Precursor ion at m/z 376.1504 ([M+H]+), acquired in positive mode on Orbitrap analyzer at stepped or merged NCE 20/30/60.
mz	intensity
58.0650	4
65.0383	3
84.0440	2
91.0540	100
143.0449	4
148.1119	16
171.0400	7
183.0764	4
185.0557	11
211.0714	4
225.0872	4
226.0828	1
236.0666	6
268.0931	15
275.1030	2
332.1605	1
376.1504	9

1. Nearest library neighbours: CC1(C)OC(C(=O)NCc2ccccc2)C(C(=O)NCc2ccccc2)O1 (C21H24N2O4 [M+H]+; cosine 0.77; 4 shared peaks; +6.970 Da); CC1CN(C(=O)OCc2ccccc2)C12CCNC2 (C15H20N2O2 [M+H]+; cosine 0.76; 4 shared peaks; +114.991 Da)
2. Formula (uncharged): C18H21N3O6
3. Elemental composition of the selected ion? C18H22N3O6+
4. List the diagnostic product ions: 91.0540 = benzyl/tropylium
5. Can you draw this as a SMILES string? COC(=O)c1nc(C(C)(C)NC(=O)OCc2ccccc2)n(C)c(=O)c1O
